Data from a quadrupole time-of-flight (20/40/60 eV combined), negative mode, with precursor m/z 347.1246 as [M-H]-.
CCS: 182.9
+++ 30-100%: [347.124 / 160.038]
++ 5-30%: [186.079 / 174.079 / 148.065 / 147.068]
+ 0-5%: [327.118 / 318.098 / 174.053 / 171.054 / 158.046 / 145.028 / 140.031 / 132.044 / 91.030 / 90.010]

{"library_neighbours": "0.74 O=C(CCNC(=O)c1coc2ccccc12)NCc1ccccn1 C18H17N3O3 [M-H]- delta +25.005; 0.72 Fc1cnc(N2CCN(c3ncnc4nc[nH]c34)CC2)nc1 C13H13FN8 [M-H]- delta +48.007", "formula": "C16H15F3N6", "smiles": "Cn1ncc2c(NC3CN(c4ccc(C(F)(F)F)cc4)C3)ncnc21"}
